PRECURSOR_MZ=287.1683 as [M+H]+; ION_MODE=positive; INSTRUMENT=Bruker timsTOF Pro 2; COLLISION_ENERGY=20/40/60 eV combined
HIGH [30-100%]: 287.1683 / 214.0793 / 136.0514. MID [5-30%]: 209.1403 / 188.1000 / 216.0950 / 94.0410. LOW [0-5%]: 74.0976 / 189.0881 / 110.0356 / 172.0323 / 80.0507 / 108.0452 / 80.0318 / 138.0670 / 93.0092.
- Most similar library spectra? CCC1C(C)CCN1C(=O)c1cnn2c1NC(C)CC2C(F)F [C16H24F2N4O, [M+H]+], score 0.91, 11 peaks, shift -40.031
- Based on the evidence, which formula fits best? C13H20F2N4O
- Compound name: rac-(5R,7R)-7-(difluoromethyl)-N,N-diethyl-5-methyl-4H,5H,6H,7H-pyrazolo[1,5-a]pyrimidine-3-carboxamide
- Can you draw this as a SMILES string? CCN(CC)C(=O)c1cnn2c1NC(C)CC2C(F)F
